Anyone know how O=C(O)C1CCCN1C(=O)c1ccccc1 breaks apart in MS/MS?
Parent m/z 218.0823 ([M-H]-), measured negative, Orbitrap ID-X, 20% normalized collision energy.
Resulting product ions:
#peak_mz|INTENSITY|ion
40.0188|0.021|C2H2N-
60.9925|0.033|
66.0343|0.040|C4H4N-
96.0451|0.024|C5H6NO-
118.0654|0.036|C8H8N-
146.0604|0.674|C9H8NO-
156.0814|0.026|C11H10N-
160.0760|0.027|C10H10NO-
172.0761|0.124|C11H10NO-
174.0915|0.379|C11H12NO-
218.0814|1.000|C12H12NO3-
